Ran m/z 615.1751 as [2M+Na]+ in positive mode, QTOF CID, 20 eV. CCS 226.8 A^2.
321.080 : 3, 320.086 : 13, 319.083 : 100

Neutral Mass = 296.0928
Formula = C14H17ClN2O3
Rdbe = 7
